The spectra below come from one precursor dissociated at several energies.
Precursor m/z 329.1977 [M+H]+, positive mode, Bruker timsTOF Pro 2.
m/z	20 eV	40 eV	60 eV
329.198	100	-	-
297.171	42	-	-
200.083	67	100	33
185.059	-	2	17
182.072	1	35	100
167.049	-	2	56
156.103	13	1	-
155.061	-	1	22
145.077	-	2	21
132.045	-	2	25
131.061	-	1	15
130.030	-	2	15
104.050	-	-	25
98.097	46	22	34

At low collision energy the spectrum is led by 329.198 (C18H25N4O2+); at high energy, 182.072 (C11H8N3+) takes over.
- Main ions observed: 297.171 C17H21N4O+; 200.083 C11H10N3O+; 182.072 C11H8N3+; 156.103 C8H14NO2+; 155.061 C10H7N2+; 145.077 C9H9N2+; 104.050 C7H6N+; 98.097 C6H12N+
- Give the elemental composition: C18H24N4O2
- Deduced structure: COC1(C)CCCN(C(=O)Nc2cn(C)nc2-c2ccccc2)C1
- Proper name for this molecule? 3-methoxy-3-methyl-N-(1-methyl-3-phenyl-1H-pyrazol-4-yl)piperidine-1-carboxamide
